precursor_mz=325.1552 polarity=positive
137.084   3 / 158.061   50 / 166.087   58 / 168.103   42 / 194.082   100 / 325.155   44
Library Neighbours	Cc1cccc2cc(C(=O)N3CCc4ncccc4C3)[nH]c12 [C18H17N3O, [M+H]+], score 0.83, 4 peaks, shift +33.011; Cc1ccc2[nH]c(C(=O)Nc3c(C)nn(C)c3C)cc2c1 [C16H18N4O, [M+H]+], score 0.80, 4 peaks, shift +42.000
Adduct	[M+H]+
Neutral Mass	324.1474
Formula	C19H20N2O3
Fragments	194.082 C10H12NO3+; 168.103 C9H14NO2+; 166.087 C9H12NO2+; 158.061 C10H8NO+; 137.084 C8H11NO+
Smiles	COc1ccc(N(C)C(=O)c2c(C)[nH]c3ccccc23)cc1OC
Instrument	Bruker timsTOF Pro 2
Collision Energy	20 eV
Ccs	180.2
